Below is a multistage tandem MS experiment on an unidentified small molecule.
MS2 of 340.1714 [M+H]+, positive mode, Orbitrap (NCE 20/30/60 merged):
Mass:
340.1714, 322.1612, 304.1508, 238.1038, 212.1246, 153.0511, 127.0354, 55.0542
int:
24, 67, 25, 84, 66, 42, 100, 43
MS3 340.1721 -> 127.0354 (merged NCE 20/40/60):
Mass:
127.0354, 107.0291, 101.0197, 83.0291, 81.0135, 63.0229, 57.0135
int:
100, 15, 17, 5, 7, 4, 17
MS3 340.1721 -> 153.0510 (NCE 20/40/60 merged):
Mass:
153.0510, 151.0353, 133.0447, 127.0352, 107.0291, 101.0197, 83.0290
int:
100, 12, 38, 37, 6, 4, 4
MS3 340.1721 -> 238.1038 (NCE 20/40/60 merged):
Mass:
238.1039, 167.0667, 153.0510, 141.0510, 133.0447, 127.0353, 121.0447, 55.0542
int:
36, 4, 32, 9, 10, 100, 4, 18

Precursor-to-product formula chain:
C18H24F2NO3+ -(C11H19NO3)-> C7H5F2+
C18H24F2NO3+ -(C9H17NO3)-> C9H7F2+
C18H24F2NO3+ -(C5H10O2)-> C13H14F2NO+
Best-fit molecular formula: C18H23F2NO3. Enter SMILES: O=C(C(O)C1(O)CCC1)N1CCC(Cc2cc(F)ccc2F)CC1.
